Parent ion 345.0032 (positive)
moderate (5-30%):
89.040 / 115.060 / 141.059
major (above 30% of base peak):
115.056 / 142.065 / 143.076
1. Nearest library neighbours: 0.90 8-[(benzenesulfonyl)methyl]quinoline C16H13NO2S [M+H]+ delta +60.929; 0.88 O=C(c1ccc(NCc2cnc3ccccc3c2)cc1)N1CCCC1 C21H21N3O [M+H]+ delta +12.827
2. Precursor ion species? [M+H]+
3. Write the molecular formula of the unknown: C11H13BrN4O2S
4. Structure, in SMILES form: Cc1cc(Br)ccc1-n1cc(CNS(C)(=O)=O)nn1
5. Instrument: Bruker timsTOF Pro 2
6. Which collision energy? 60 eV
7. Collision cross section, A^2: 170.8
